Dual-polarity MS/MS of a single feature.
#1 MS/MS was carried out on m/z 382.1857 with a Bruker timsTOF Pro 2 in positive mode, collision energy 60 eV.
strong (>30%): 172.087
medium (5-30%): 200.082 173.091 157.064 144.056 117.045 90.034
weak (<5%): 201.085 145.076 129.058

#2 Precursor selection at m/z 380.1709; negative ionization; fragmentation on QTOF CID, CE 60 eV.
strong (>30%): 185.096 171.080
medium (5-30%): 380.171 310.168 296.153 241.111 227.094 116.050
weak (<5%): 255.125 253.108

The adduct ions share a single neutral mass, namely 381.1784 from 382.1857 as [M+H]+; 381.1782 from 380.1709 as [M-H]-.
Formula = C18H22F3N5O
Fragments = from the [M-H]- precursor, 310.168 C17H20N5O-; 296.153 C16H18N5O-; 241.111 C13H13N4O-; 227.094 C12H11N4O-; 171.080 C12H11O-
Smiles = CCc1nc(-c2ccc(C(=O)N3CCCN(CC(F)(F)F)CC3)cc2)n[nH]1
Name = 1-[4-(5-ethyl-1H-1,2,4-triazol-3-yl)benzoyl]-4-(2,2,2-trifluoroethyl)-1,4-diazepane
